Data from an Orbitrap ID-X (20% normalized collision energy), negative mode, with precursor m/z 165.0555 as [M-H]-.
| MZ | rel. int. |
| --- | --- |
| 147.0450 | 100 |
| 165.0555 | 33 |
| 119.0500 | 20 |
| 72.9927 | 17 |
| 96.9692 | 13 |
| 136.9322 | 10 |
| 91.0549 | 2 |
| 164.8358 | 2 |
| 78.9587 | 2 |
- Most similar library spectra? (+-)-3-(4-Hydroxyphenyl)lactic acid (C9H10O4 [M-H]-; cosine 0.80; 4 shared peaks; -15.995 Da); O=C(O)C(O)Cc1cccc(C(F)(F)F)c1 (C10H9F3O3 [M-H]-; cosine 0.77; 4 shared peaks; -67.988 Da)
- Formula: C9H10O3
- Structural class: Phenylpropanoic acids
- SMILES: c1(CC(O)C(=O)O)ccccc1
- Name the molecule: DL-3-Phenyllactic acid
- Occurrence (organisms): Grosmannia huntii, Grosmannia crassivaginata
